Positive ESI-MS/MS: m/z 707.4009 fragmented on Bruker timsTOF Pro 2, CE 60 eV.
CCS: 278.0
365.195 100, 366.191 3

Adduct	[2M+Na]+
Neutral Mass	342.2056
Formula	C19H26N4O2
Fragments	365.195 C19H26N4NaO2+
